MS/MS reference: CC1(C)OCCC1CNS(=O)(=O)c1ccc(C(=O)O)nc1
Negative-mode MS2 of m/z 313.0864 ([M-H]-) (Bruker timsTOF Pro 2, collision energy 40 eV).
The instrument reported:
141.9968	100	C5H4NO2S-
157.0078	57	C5H5N2O2S-
269.0984	47	C12H17N2O3S-
93.0459	19
192.0699	16	C7H14NO3S-
78.0352	13	C5H4N-
64.9704	4	HO2S-
94.0297	4	C5H4NO-
124.9934	4
190.0540	3	C7H12NO3S-
174.0588	3	C7H12NO2S-
63.9625	3	O2S-
144.0115	2	C5H6NO2S-
